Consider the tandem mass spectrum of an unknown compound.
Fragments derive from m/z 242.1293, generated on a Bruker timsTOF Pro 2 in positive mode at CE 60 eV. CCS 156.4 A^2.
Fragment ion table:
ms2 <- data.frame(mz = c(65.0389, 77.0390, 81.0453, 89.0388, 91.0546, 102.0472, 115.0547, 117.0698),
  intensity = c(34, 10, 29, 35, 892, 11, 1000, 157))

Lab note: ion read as [M+H]+, so M = 242.1293 - 1.0073 = 241.1220 Da.
10 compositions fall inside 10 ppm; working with C14H15N3O (+2.1 ppm; RDBE 9).
Annotated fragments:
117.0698 C9H9+, loss of C5H7N3O
115.0547 C9H7+, loss of C5H9N3O
91.0546 C7H7+, loss of C7H9N3O
89.0388 C7H5+, loss of C7H11N3O
Structural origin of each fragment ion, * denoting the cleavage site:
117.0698 *C1(c2ccccc2)CC1
115.0547 *C1(c2ccccc2)CC1
The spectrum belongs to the C14H15N3O compound O=C(NCc1cc[nH]n1)C1(c2ccccc2)CC1.
